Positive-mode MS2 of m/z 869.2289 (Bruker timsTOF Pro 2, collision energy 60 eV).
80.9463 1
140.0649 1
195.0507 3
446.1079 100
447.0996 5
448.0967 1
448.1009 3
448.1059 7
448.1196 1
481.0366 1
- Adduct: [2M+Na]+
- From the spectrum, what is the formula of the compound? C21H21N5OS2
- Identify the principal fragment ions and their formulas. 446.1079 C21H21N5NaOS2+
- Write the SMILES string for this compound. CC1CCc2c(sc3nc(SC(C)c4nc5ccccc5c(=O)[nH]4)nc(N)c23)C1
